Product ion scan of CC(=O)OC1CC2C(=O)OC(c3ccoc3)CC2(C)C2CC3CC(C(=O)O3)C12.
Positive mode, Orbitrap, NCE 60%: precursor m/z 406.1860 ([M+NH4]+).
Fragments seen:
intense (30-100%): m/z 105.069 [C8H9+] 143.085 [C11H11+] 145.101 [C11H13+] 237.127 [C17H17O+]
moderate (5-30%): m/z 81.033 [C5H5O+] 91.054 [C7H7+] 95.049 [C6H7O+] 117.069 [C9H9+] 121.028 [C7H5O2+] 147.116 [C11H15+] 161.060 [C10H9O2+] 169.101 [C13H13+] 189.091 [C12H13O2+] 217.050 [C12H9O4+] 219.116 265.121 [C18H17O2+] 275.128 [C16H19O4+] 283.133 [C18H19O3+] 311.127 [C19H19O4+]
